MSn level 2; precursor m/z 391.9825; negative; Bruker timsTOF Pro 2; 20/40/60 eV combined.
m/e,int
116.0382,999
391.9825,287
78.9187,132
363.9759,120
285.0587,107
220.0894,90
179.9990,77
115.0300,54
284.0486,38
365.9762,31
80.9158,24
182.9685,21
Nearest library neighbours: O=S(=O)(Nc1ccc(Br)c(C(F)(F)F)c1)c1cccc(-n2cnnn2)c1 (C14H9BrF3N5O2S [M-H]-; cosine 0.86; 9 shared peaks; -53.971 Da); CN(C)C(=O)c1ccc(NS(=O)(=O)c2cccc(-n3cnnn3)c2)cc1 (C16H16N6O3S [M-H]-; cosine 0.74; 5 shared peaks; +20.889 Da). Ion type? [M-H]-. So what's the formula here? C14H12BrN5O2S. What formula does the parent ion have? C14H11BrN5O2S-. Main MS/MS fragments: 78.9187 Br-. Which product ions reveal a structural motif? 78.9187 = bromide. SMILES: Cc1cc(NS(=O)(=O)c2cccc(-n3cnnn3)c2)ccc1Br.
